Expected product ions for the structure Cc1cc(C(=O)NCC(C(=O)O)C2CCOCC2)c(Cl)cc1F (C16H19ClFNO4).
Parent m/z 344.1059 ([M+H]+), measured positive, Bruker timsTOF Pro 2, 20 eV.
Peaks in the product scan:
Product m/z | 95.0498 | 95.0866 | 139.0762 | 171.0016 | 188.0285 | 200.0276 | 298.1014 | 326.0959 | 344.1076
Intensity | 25 | 4 | 63 | 64 | 9 | 7 | 4 | 100 | 5
CCS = 177.5
